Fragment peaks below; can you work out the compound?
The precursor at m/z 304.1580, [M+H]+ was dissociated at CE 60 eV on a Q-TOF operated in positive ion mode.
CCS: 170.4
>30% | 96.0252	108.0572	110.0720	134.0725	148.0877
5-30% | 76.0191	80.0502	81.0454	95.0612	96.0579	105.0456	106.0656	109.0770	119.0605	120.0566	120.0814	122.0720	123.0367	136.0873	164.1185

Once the [M+H]+ adduct is accounted for, M = 304.1580 - 1.0073 = 303.1507 Da.
Mass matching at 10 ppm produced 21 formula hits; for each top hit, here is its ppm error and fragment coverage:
C12H19F2N5O2 +0.1 ppm, 100%
C13H23FN3O2P -1.5 ppm, 100%
C15H18FN5O +3.9 ppm, 100%
C12H22FN5OS -7.2 ppm, 100%
C10H21N7O2S +9.8 ppm, 100%
Fragment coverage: C15H18FN5O equals C12H19F2N5O2. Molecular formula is C15H18FN5O (+3.9 ppm, RDBE 9).
Product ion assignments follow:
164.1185 C9H14N3+, loss of C6H5FN2O
136.0873 C7H10N3+, loss of C8H9FN2O
123.0367 C6H4FN2+, loss of C9H15N3O
119.0605 C7H7N2+, loss of C8H12FN3O
96.0252 C5H3FN+, loss of C10H16N4O
The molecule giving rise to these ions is Cn1nccc1N1CCCC(NC(=O)c2ccc(F)cn2)C1 (C15H18FN5O).
